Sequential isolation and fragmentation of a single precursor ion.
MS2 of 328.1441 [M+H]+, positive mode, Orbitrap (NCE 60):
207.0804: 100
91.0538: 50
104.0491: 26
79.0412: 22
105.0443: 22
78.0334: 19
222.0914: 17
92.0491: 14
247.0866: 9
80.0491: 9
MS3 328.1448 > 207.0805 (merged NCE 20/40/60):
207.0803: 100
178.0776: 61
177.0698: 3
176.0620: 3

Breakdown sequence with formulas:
C21H18N3O+ -(C6H7N3)-> C15H11O+
FORMULA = C21H17N3O
SMILES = c1ccc(C2=NN3C(C2)c2ccccc2OC3c2cccnc2)cc1
NAME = 2-phenyl-5-(3-pyridinyl)-1,10b-dihydropyrazolo[1,5-c][1,3]benzoxazine
